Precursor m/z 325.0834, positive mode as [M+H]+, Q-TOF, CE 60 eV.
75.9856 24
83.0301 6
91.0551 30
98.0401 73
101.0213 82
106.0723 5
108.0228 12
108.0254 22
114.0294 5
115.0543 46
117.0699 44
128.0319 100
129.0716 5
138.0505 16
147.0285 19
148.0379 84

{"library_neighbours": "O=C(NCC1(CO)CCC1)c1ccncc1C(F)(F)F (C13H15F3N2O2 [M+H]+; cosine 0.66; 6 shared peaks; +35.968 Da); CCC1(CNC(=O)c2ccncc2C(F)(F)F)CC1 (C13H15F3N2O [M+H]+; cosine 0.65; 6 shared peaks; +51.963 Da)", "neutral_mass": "324.0755", "formula": "C12H15F3N2O3S", "smiles": "CCCCS(=O)(=O)NCC(=O)Nc1ccc(F)c(F)c1F"}
